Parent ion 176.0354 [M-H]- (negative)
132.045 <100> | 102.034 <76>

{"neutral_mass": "177.0426", "candidate_formulas": "C9H7NO3 (+0.5 ppm), C7H9F2NS (+1.7 ppm)", "formula": "C9H7NO3", "neutral_losses": "CO2 (carbon dioxide) to 132.045", "smiles": "c12ccccc1c(CC(=O)O)no2", "instrument": "Orbitrap ID-X", "collision_energy": "NCE 20"}
